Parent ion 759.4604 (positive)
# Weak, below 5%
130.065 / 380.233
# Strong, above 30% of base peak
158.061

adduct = [2M+H]+
formula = C23H29N3O2
smiles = Cn1ccc2ccc(C(=O)N3CCC(C4CCN(C(=O)C5CC5)CC4)C3)cc21
instrument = Bruker timsTOF Pro 2
collision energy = 60 eV
ccs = 278.0
